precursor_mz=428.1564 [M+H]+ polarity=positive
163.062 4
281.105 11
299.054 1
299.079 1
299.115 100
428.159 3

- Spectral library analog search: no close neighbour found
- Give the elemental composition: C20H21N5O6
- Key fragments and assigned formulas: 163.062 C7H7N4O+
- State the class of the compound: Amino acids, peptides, and analogues
- Groups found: carboxylic acid; amide; benzene ring; pyrimidine
- Putative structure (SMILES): Nc1nc(=O)c2c(CCc3ccc(C(=O)NC(CCC(=O)O)C(=O)O)cc3)c[nH]c2[nH]1
- Instrument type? Orbitrap ID-X
- Which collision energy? NCE 20
